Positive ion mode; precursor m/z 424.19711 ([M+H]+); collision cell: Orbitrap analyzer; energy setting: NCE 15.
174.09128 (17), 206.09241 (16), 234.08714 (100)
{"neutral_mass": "423.1907", "formula": "C22H25N5O4", "fragments": "234.08714 C11H12N3O3+; 206.09241 C10H12N3O2+; 174.09128 C11H12NO+", "smiles": "CC(=O)N1CCC(NC(=O)C2CCCCN2C(=O)c2ccc(=O)[nH]n2)c2ccccc21"}
